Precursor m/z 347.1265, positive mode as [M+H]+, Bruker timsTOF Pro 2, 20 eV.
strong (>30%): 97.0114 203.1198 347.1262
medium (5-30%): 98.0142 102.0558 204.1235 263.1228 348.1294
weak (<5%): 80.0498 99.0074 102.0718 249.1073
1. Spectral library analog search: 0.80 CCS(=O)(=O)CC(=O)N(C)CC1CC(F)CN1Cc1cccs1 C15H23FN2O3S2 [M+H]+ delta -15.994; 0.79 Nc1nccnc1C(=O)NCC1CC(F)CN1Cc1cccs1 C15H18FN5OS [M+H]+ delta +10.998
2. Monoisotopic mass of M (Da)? 346.1185
3. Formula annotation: C15H23FN2O2S2
4. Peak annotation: 263.1228 C11H20FN2O2S+, 203.1198 C9H16FN2O2+, 102.0558 C4H8NO2+
5. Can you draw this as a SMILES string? C(CC(O)C(=O)NCC1CC(F)CN1Cc1cccs1)SC
